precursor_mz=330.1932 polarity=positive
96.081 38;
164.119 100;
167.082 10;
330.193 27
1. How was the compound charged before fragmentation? [M+H]+
2. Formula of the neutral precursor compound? C17H23N5O2
3. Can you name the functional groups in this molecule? amide, tertiary amine, pyridine, pyrrolidine, pyrazole
4. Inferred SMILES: C(Cn1cccn1)N1CCC(Oc2ccnc(CNC(C)=O)c2)C1
5. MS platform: Bruker timsTOF Pro 2
6. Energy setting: 20 eV
7. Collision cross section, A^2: 172.0
